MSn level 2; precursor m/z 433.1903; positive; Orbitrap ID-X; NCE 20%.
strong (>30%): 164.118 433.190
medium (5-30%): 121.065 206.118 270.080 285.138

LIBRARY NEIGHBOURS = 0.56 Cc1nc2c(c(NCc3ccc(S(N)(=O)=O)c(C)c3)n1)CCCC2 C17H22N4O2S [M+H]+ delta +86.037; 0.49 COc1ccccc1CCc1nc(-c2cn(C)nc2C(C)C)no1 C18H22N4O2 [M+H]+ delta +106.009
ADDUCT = [M+H]+
NEUTRAL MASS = 432.1831
CANDIDATE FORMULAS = C21H28N4O4S (-0.2 ppm), C14H28N10O2S2 (-1.8 ppm), C18H35ClFO6P (-3.1 ppm), C18H35ClF2N2OS2 (-4.0 ppm); 84 CHNOPSFCl formulas within 5 ppm
FORMULA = C21H28N4O4S
FRAGMENTS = 285.138 C12H21N4O2S+; 270.080 C12H16NO4S+; 206.118 C12H16NO2+; 164.118 C9H14N3+; 121.065 C8H9O+
SMILES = C1CN(S(=O)(=O)CCCNC(=O)Cc2ccc(OC)cc2)CCN1c1ccccn1
